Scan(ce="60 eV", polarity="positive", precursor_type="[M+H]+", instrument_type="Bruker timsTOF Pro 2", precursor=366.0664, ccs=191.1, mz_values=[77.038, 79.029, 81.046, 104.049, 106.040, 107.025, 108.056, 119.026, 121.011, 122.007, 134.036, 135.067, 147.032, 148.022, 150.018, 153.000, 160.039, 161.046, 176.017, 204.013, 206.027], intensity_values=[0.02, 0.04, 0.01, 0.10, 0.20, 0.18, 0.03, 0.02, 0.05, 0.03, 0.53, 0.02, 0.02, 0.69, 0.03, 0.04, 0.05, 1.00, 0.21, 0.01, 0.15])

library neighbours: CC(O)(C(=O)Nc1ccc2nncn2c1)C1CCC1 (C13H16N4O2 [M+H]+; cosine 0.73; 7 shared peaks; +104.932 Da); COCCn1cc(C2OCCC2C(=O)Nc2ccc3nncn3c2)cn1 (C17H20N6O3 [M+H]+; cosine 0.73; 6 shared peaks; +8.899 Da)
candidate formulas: C19H12ClF4N (-0.9 ppm), C17H11N5O3S (+2.4 ppm), C11H18F3NO5S2 (+3.5 ppm), C9H21ClN3O6PS (+3.8 ppm), C11H19ClF2NO6P (-4.2 ppm); 134 CHNOPSFCl formulas within 10 ppm
formula: C17H11N5O3S
rdbe: 15
smiles: O=C(Nc1ccc2nncn2c1)c1csc(-c2ccc3c(c2)OCO3)n1
